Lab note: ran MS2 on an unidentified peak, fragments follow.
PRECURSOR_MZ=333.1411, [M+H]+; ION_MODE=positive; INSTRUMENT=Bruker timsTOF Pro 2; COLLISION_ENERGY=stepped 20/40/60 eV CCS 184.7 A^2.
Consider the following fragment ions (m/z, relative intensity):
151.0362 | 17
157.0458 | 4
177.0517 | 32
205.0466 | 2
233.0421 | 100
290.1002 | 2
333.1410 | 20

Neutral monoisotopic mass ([M+H]+): 333.1411 - 1.0073 = 332.1338 Da
Even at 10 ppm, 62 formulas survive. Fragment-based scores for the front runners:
C18H18F2N2O2 +0.6 ppm, 100%
C13H24N4O2S2 -0.7 ppm, 100%
C12H20N4O7 +1.9 ppm, 100%
C13H16N8O3 -2.1 ppm, 100%
Explained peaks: C18H18F2N2O2 ties C12H20N4O7. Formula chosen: C18H18F2N2O2 (+0.6 ppm, RDBE 10).
Subformula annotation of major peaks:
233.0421 C13H7F2O2+, loss of C5H12N2
177.0517 C11H7F2+, loss of C7H12N2O2
The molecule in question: 1-[4-(2,4-difluorophenoxy)benzoyl]-1,4-diazepane (C18H18F2N2O2), SMILES C1CCNCCN1C(=O)c1ccc(Oc2ccc(F)cc2F)cc1.
